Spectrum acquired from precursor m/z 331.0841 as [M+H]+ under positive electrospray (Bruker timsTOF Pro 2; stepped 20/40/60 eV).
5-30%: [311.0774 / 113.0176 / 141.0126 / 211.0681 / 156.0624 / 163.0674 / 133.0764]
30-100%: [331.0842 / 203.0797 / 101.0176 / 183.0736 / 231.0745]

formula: C13H13F3N4OS
precursor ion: C13H14F3N4OS+
smiles: O=C(Cn1nc(C(F)(F)F)c2c1CCCC2)Nc1nccs1
